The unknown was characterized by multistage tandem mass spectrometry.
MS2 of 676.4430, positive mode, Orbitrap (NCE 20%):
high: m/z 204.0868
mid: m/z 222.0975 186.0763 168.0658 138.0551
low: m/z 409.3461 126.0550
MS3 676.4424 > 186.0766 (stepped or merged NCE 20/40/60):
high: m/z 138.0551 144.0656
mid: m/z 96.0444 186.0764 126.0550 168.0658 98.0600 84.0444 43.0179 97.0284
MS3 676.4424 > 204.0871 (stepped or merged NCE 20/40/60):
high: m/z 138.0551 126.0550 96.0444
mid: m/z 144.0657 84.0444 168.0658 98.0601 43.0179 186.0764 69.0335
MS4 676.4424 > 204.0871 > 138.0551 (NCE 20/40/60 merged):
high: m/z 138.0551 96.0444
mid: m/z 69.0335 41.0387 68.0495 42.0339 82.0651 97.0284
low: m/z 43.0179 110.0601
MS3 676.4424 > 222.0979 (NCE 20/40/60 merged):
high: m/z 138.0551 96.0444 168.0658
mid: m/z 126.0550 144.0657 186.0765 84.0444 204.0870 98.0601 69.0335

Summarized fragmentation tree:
C38H62NO9+ -(C30H50O5)-> C8H12NO4+
C38H62NO9+ -(C30H48O4)-> C8H14NO5+ -(CH6O3)-> C7H8NO2+
C38H62NO9+ -(C30H46O3)-> C8H16NO6+
What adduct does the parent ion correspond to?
[M+H]+
Suggest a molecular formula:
C38H61NO9
Which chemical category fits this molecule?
Lipids and lipid-like molecules > Prenol lipids > Terpene glycosides
What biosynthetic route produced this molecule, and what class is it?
Terpenoids > Triterpenoids
Elucidated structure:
CC(=O)NC1C(OC2CCC3(C)C(CCC4(C)C3CC=C3C5CC(C)(C)CCC5(C(=O)O)C(O)CC34C)C2(C)C)OC(CO)C(O)C1O
